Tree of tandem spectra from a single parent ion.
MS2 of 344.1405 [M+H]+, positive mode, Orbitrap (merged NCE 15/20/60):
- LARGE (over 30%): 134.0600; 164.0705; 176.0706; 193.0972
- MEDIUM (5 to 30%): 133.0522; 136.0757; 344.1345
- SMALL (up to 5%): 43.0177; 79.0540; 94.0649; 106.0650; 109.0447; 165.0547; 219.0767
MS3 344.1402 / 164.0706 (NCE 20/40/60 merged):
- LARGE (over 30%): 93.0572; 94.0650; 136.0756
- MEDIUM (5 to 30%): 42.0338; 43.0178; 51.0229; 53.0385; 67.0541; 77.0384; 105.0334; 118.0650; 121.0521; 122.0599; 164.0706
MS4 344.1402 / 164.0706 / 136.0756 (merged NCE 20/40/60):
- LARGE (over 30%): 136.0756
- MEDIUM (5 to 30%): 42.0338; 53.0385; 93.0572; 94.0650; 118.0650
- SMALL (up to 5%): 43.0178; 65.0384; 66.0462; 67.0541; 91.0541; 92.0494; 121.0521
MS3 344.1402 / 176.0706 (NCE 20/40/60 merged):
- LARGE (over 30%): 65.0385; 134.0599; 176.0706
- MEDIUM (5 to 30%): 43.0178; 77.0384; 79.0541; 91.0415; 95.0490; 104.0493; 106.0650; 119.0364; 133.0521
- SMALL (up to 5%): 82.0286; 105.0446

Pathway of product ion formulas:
C18H19FN3O3+, minus C9H9FN2O gives C9H10NO2+, minus CO gives C8H10NO+
C18H19FN3O3+, minus C8H9FN2O gives C10H10NO2+
Formula: C18H18FN3O3
Smiles: Fc1ccc(CNC(=O)NCc2ccc(-c3c(C)noc3C)o2)cc1
